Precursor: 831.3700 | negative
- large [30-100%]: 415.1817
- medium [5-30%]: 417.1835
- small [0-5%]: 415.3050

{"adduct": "[2M-H]-", "formula": "C21H28N4O3S", "instrument": "Bruker timsTOF Pro 2", "collision_energy": "40 eV", "ccs": "281.7"}
